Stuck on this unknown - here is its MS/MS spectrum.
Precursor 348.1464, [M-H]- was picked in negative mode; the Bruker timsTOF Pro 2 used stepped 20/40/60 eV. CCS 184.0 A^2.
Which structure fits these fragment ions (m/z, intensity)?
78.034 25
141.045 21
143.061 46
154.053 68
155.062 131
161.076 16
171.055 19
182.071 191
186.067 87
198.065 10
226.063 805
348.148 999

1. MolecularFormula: C19H19N5O2
2. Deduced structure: C(=O)(NCC(=O)N(C)Cc1cccnc1)c1cccc(-n2cccn2)c1
3. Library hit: N-methyl-2-{[3-(1H-pyrazol-1-yl)phenyl]formamido}-N-[(pyridin-3-yl)methyl]acetamide
